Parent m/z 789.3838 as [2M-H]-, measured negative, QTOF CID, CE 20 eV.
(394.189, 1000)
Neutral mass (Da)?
395.1957
Molecular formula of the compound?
C21H25N5O3
